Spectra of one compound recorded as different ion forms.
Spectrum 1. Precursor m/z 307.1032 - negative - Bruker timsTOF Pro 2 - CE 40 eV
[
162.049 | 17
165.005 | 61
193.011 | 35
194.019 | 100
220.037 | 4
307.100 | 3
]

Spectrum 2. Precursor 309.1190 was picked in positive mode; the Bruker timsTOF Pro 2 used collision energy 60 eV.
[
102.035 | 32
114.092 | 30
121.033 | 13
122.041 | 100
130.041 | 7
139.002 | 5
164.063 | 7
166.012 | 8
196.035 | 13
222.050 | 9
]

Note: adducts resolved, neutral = 308.1105 from 307.1032 as [M-H]-; 308.1117 from 309.1190 as [M+H]+.
formula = C14H17FN4OS
fragments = from the [M+H]+ precursor, 222.050 C10H9FN3S+, 196.035 C8H7FN3S+, 164.063 C8H7FN3+, 114.092 C6H12NO+
smiles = Fc1ccccc1-c1nnc(SCCN2CCOCC2)[nH]1
